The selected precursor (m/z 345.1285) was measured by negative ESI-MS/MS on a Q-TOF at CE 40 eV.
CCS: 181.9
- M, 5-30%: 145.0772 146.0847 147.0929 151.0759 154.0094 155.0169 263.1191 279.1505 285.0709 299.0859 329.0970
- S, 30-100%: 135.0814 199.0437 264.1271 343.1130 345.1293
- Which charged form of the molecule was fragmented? [M-H]-
- Neutral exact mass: 346.1351
- Which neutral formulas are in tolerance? C11H28ClN4O2PS (-0.4 ppm), C18H22N2O3S (+1.9 ppm), C16H24FO5P (+3.6 ppm), C17H25Cl2FN2 (-6.1 ppm), C20H23ClO3 (+6.4 ppm); 78 CHNOPSFCl formulas within 10 ppm
- Provide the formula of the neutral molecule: C18H22N2O3S
- Ion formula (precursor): C18H21N2O3S-
- Losses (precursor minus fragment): C2H6O (ethanol) to 299.0859
- Structure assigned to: 3-(ethoxymethyl)-N-(2-methyl-2,3-dihydro-1H-isoindol-4-yl)benzene-1-sulfonamide
- Please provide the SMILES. C(OCC)c1cccc(S(=O)(=O)Nc2cccc3c2CN(C)C3)c1
